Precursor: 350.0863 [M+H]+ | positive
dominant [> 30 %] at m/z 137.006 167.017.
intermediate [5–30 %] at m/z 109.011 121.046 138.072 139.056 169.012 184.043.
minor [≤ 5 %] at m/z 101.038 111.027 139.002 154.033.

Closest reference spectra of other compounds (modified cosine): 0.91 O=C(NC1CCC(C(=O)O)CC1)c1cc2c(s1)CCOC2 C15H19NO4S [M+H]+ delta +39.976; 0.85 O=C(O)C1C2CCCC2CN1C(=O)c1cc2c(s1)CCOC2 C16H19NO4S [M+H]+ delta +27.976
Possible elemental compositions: C10H16FN7O2S2 (-0.2 ppm), C17H16FNO4S (+1.8 ppm), C12H17ClFN5O2S (+4.2 ppm), C10H21FNO7PS (+8.6 ppm), C15H15F4NO2S (+8.8 ppm); 98 CHNOPSFCl formulas within 10 ppm
Neutral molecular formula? C17H16FNO4S
Fragment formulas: 184.043 C8H10NO2S+, 138.072 C8H9FN+, 121.046 C8H6F+
RDBE: 10
Propose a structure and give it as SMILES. CC(NC(=O)c1cc2c(s1)CCOC2)(C(=O)O)c1ccc(F)cc1
Which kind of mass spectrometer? Bruker timsTOF Pro 2
Collision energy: 40 eV
CCS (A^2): 179.9
